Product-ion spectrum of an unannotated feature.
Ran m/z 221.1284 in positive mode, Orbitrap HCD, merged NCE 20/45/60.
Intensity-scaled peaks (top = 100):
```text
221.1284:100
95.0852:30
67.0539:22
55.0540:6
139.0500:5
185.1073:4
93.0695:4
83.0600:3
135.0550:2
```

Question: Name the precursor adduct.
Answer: [M+H]+
Question: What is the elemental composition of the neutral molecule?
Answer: C12H16N2O2
Question: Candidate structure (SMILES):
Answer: C1C2CCC1C(c1nn(C)cc1C(=O)O)C2
